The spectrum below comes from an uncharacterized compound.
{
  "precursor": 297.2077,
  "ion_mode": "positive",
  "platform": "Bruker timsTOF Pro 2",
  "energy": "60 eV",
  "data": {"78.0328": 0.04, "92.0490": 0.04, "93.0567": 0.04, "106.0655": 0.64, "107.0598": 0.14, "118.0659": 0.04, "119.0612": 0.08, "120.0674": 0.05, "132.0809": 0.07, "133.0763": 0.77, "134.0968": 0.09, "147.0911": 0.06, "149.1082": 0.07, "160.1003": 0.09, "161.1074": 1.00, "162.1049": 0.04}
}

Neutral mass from [M+H]+: 297.2077 - 1.0073 = 296.2004 Da.
The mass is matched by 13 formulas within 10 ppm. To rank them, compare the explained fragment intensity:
C18H24N4 +1.1 ppm, 100%
C15H25FN4O -2.8 ppm, 100%
C8H22F2N10 +2.5 ppm, 45%
C17H29ClN2 -5.1 ppm, 35%
C11H29N4O3P +9.1 ppm, 7%
Parsimony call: C18H24N4 (+1.1 ppm, RDBE 9) beats C15H25FN4O, which covers the fragments equally but needs more heteroatom kinds.
Fragment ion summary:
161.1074 C10H13N2+, loss of C8H12N2
160.1003 C10H12N2+, loss of C8H13N2
133.0763 C8H9N2+, loss of C10H16N2
107.0598 C6H7N2+, loss of C12H18N2
106.0655 C7H8N+, loss of C11H17N3
Confirmed: CN(CCc1ccncc1)Cc1ccc(N2CCCC2)nc1 (C18H24N4).
